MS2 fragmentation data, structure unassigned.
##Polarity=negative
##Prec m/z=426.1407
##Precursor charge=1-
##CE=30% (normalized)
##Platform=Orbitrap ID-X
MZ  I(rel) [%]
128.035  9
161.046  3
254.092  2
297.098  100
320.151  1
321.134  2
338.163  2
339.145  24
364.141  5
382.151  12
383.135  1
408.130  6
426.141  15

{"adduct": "[M-H]-", "neutral_mass": "427.1492", "precursor_ion": "C20H20N5O6-", "fragments": "408.130 C20H18N5O5-; 382.151 C19H20N5O4-; 364.141 C19H18N5O3-; 339.145 C18H19N4O3-; 128.035 C5H6NO3-", "neutral_losses": "H2O (water) to 408.130, CO2 (carbon dioxide) to 382.151", "formula": "C20H21N5O6", "rdbe": "13", "groups": "carboxylic acid; amide; guanidine; benzene ring", "name": "Pemetrexed (disodium hemipenta", "smiles": "NC1=NC(=O)C2C(CCc3ccc(C(=O)NC(CCC(=O)O)C(=O)O)cc3)=CN=C2N1"}
